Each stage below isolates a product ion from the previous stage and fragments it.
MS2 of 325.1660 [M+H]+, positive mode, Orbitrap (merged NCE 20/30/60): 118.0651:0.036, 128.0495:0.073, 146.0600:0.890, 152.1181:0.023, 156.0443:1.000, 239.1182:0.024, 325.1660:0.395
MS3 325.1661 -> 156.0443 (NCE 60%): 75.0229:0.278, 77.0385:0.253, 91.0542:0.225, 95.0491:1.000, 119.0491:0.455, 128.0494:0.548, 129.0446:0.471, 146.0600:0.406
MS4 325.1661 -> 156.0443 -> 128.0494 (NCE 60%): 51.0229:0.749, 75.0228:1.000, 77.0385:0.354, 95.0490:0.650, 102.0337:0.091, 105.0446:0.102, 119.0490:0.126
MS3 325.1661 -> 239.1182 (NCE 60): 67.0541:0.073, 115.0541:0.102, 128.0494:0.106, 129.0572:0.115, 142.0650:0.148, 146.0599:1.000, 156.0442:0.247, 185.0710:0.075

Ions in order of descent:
C18H21N4O2+ -(C8H15N3O)-> C10H6NO+ -(CO)-> C9H6N+
C18H21N4O2+ -(C3H6N2O)-> C15H15N2O+
Q: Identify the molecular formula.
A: C18H20N4O2
Q: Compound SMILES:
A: O=C(c1cncc2ccccc12)N1CCC(N2CCNC2=O)CC1
